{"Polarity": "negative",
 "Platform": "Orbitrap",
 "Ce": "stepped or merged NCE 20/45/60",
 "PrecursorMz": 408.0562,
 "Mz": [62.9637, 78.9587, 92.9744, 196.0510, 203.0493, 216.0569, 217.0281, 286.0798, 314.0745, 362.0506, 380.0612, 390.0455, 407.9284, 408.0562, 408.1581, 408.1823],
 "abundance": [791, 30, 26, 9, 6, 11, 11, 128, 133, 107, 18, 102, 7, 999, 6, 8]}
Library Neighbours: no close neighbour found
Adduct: [M-H]-
Formula: C14H15F3N3O6P
Fragments: 390.0455 C14H12F3N3O5P-; 362.0506 C13H12F3N3O4P-; 314.0745 C13H11F3N3O3-; 286.0798 C12H11F3N3O2-; 62.9637 O2P-
Diagnostic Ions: 78.9587 = metaphosphate
Class: Benzodiazines
Smiles: O=c1[nH]c2cc(C(F)(F)F)c(N3CCOCC3)cc2n(CP(=O)(O)O)c1=O
Name: Fanapanel
